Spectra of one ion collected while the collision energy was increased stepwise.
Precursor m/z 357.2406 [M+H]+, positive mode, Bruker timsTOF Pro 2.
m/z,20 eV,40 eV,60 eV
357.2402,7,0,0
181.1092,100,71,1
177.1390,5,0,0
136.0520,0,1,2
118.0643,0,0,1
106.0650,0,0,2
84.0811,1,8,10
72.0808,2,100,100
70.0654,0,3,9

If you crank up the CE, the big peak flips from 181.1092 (C8H13N4O+) to 72.0808 (C4H10N+).
Fragments: 181.1092 C8H13N4O+, 72.0808 C4H10N+
Formula: C19H28N6O
Smiles: CN(C)CCn1ccc(NC(=O)N2CCCC(Nc3ccccc3)C2)n1
